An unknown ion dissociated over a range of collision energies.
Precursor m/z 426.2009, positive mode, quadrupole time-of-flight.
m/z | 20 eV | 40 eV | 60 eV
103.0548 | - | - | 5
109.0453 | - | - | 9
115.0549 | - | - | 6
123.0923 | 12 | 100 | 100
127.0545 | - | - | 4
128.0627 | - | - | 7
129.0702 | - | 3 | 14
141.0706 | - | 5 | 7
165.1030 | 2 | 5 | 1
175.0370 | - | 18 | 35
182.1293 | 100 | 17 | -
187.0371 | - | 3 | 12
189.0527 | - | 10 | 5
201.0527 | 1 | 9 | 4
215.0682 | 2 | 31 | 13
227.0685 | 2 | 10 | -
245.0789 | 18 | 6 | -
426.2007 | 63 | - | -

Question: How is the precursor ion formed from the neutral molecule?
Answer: [M+H]+
Question: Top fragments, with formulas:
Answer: 245.0789 C12H12F3O2+, 215.0682 C11H10F3O+, 187.0371 C9H6F3O+, 182.1293 C9H16N3O+, 175.0370 C8H6F3O+, 129.0702 C10H9+
Question: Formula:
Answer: C21H26F3N3O3
Question: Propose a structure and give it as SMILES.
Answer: Cc1n[nH]c(C)c1C(C)CC(=O)NC1(c2cccc(OC(F)(F)F)c2)CCOCC1
